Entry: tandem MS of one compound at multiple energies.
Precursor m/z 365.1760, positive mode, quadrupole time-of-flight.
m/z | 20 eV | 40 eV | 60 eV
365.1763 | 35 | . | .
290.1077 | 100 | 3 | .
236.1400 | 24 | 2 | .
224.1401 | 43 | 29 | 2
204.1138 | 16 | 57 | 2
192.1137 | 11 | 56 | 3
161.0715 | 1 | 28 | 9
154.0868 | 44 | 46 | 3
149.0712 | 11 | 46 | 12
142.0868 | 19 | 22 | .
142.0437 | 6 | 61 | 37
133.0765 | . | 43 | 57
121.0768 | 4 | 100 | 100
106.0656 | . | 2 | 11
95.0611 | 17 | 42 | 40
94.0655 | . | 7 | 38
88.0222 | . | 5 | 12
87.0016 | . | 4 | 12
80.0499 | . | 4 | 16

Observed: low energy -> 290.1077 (C13H16N5OS+) base peak; high energy -> 121.0768 (C7H9N2+) base peak.
- How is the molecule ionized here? [M+H]+
- Assign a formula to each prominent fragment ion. 290.1077 C13H16N5OS+; 236.1400 C12H18N3O2+; 224.1401 C11H18N3O2+; 204.1138 C11H14N3O+; 192.1137 C10H14N3O+; 161.0715 C9H9N2O+; 154.0868 C8H12NO2+; 149.0712 C8H9N2O+
- Neutral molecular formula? C16H24N6O2S
- Putative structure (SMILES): CCc1nsc(NCC2CC(=O)N(CCOC)C2c2cnn(C)c2)n1
